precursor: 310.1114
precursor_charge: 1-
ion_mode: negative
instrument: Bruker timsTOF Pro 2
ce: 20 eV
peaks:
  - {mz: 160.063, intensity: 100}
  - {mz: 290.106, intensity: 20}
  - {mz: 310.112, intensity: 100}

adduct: [M-H]-
formula: C16H14FN5O
neutral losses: FH (hydrogen fluoride) to 290.106
groups: amide; benzene ring; pyridine; aryl fluoride
name: 3-(2-fluorophenyl)-N-[5-(pyridin-2-yl)-4H-1,2,4-triazol-3-yl]propanamide
smiles: c1(-c2nnc(NC(=O)CCc3ccccc3F)[nH]2)ccccn1
